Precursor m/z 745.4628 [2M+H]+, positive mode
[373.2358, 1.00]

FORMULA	C19H28N6O2
FRAGMENTS	373.2358 C19H29N6O2+
INSTRUMENT	Bruker timsTOF Pro 2
COLLISION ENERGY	20 eV
CCS	269.9
